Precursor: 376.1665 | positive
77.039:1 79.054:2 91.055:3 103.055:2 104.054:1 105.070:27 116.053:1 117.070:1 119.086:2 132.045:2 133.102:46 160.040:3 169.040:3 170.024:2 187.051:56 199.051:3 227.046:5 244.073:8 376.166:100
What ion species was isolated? [M+H]+. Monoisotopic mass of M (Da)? 375.1583. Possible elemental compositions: C11H26FN5O6S (+1.2 ppm), C22H21N3O3 (+2.5 ppm), C12H27F2N5O2S2 (+4.8 ppm); 83 CHNOPSFCl formulas within 10 ppm. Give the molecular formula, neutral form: C22H21N3O3. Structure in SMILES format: c1cc(CC)ccc1C(C)NC(=O)Cn1cnc2c(oc3ccccc32)c1=O. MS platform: Bruker timsTOF Pro 2. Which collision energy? 20/40/60 eV combined. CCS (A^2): 199.9.
